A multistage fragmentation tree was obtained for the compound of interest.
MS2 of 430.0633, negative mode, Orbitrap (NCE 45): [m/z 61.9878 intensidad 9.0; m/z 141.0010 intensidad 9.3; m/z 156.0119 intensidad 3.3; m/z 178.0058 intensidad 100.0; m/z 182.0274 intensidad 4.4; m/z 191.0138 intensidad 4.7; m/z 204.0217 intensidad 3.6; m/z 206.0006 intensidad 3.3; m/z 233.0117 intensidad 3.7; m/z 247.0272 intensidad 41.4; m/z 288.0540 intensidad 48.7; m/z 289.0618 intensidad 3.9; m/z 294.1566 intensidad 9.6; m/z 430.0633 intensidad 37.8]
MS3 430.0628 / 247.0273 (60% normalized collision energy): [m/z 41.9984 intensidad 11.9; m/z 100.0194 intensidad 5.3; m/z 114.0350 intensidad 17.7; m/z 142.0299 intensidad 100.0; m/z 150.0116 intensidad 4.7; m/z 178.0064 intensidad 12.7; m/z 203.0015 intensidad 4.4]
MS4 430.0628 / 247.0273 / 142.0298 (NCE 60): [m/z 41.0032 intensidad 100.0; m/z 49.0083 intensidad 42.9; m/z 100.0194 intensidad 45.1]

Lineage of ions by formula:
C20H17ClN3O4S-, minus C8H9NO2S gives C12H8ClN2O2-, minus C3H4ClNO gives C9H4NO-
{"adduct": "[M-H]-", "formula": "C20H18ClN3O4S", "smiles": "O=c1cc(C(=O)N2CCN(S(=O)(=O)c3ccccc3)CC2)c2cc(Cl)ccc2[nH]1"}
